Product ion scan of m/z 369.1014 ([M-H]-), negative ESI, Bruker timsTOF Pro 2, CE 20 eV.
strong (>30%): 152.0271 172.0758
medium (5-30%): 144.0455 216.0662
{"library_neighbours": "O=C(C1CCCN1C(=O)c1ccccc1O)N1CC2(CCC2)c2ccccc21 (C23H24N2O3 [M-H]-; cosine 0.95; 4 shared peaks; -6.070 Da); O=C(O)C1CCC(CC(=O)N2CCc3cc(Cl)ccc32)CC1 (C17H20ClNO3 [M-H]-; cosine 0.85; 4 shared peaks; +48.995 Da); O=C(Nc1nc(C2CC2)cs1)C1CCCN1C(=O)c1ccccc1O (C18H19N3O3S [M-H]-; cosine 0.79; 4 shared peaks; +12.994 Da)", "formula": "C20H19ClN2O3", "rdbe": "12", "smiles": "O=C(C1CCCN1C(=O)c1ccccc1O)N1CCc2c(Cl)cccc21"}
